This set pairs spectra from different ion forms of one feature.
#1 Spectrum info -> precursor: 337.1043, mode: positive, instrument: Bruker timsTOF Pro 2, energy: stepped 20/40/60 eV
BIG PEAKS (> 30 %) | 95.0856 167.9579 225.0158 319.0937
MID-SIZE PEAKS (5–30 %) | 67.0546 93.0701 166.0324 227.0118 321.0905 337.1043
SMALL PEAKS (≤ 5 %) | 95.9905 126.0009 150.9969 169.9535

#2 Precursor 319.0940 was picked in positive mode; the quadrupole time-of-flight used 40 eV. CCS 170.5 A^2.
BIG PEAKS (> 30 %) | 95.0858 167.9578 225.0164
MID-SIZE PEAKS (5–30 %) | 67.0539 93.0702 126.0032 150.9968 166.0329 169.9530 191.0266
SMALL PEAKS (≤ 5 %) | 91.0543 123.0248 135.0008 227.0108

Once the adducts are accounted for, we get 336.0970 from 337.1043 as [M+H]+, 336.0973 from 319.0940 as [M+H-H2O]+.
{"formula": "C16H20N2O2S2", "fragments": "from the [M+H]+ precursor, 319.0937 C16H19N2OS2+; 225.0158 C9H9N2OS2+; 167.9579 C6H2NOS2+; 95.0856 C7H11+; 67.0546 C5H7+", "smiles": "C=CCn1c(SCC2(O)CCCCC2)nc2sccc2c1=O"}
